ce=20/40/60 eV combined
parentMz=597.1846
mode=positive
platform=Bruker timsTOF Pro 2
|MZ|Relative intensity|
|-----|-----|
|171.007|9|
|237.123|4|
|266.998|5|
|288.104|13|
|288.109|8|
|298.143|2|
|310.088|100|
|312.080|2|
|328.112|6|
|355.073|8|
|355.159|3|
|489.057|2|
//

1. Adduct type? [2M+Na]+
2. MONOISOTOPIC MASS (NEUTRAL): 287.0980
3. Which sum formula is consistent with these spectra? C16H17NO2S
4. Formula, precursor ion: C32H34N2NaO4S2+
5. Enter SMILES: COc1cccc(NC(=O)CSc2ccc(C)cc2)c1
